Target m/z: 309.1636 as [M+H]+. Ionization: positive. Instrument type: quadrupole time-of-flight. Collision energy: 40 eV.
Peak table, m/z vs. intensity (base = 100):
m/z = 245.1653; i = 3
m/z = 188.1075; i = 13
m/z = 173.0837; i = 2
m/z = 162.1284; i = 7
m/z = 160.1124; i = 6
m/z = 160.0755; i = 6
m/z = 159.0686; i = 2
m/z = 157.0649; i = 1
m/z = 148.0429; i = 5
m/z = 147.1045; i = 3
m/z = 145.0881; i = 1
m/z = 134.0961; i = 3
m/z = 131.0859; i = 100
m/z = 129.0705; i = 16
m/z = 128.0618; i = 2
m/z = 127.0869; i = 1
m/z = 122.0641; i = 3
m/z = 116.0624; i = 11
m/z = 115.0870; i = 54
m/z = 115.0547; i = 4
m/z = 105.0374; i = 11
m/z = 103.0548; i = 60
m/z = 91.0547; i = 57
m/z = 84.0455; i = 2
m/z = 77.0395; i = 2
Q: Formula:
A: C16H24N2O2S
Q: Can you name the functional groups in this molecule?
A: urea, benzene ring
Q: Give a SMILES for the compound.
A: CC(CS(C)=O)NC(=O)N(C)CC1(c2ccccc2)CC1
